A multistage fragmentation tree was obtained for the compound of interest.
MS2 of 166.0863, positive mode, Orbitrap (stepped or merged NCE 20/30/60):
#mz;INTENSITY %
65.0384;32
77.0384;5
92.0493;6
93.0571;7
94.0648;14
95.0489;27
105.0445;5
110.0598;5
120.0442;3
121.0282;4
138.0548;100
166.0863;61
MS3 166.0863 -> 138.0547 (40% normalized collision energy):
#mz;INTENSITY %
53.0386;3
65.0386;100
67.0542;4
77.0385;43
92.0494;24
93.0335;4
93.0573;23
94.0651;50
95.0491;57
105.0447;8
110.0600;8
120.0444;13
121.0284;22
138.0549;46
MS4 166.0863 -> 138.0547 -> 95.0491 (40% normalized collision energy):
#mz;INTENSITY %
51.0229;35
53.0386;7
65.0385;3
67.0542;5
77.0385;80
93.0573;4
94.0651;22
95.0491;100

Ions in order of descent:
C9H12NO2+ -(C2H4)-> C7H8NO2+ -(CHNO)-> C6H7O+
- Ionization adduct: [M+H]+
- What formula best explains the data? C9H11NO2
- Structural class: Benzene and substituted derivatives / Benzoic acids and derivatives
- Any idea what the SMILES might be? CCOC(=O)c1cccc(N)c1
- Which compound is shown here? Ethyl 3-aminobenzoate
